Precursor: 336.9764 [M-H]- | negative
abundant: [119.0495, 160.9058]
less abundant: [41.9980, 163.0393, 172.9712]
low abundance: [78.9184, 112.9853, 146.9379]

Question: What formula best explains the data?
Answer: C12H11BrN4OS
Question: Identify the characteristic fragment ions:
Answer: 78.9184 = bromide; 41.9980 = cyanate
Question: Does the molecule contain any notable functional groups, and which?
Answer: amide; thiophene; aryl bromide
Question: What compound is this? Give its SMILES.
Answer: c1(N2CC(NC(=O)c3cc(Br)cs3)C2)cnccn1
Question: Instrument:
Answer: Orbitrap ID-X
Question: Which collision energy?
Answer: 30% (normalized)
